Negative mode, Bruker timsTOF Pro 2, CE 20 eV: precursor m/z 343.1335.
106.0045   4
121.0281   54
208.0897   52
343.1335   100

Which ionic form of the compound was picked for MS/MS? [M-H]-. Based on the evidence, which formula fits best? C18H21ClN4O. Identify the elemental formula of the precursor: C18H20ClN4O-. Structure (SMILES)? c1(NCC(c2ccccc2Cl)N2CCCCC2)oc(C)nc1C#N.
